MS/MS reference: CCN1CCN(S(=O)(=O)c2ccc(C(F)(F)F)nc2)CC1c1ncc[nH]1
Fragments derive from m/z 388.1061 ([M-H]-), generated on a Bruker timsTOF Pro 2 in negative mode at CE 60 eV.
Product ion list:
LARGE, over 30%: 146.022 | MEDIUM, 5 to 30%: 68.995 / 107.050 / 136.088 / 161.033 / 162.018 / 209.984 | SMALL, up to 5%: 80.038 / 81.046 / 141.026 / 166.043 / 187.048
